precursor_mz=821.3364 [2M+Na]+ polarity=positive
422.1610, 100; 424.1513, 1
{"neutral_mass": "399.1729", "formula": "C20H25N5O2S", "precursor_ion": "C40H50N10NaO4S2+", "instrument": "Bruker timsTOF Pro 2", "collision_energy": "20 eV", "ccs": "283.7"}
